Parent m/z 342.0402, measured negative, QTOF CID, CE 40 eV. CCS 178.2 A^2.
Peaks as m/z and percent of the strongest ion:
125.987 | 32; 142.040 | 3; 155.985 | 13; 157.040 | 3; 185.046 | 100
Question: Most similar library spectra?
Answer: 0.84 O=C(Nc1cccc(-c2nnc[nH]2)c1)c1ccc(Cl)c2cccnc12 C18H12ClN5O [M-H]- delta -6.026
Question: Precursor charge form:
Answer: [M-H]-
Question: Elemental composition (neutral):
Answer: C15H10ClN5O3
Question: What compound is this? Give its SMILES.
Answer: O=C(Nc1ccc(-c2nnc[nH]2)cc1)c1cc(Cl)cc([N+](=O)[O-])c1
